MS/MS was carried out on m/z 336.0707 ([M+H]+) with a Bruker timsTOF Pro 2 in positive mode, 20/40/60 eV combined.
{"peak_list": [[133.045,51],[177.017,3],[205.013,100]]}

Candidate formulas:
C16H14FNO4S (+2.0 ppm), C11H12F3N5O2S (-8.8 ppm), C10H15Cl2N7O2 (-9.0 ppm); 88 CHNOPSFCl formulas within 10 ppm
What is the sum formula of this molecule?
C16H14FNO4S
Equivalents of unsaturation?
10
Which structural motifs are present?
carboxylic acid; amide; benzene ring; morpholine; thiophene; aryl fluoride
Name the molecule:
4-[5-(4-fluorophenyl)thiophene-2-carbonyl]morpholine-3-carboxylic acid
Report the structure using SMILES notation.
O=C(O)C1COCCN1C(=O)c1ccc(-c2ccc(F)cc2)s1
